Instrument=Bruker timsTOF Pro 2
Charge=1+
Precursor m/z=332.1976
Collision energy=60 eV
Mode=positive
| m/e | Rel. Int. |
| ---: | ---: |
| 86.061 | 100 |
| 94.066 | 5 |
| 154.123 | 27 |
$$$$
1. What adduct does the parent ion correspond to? [M+H]+
2. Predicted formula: C18H25N3O3
3. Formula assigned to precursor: C18H26N3O3+
4. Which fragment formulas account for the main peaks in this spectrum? 154.123 C9H16NO+; 94.066 C6H8N+; 86.061 C4H8NO+
5. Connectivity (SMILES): CNC(=O)c1cccc(NC(=O)C2COCCN2CC2CCC2)c1
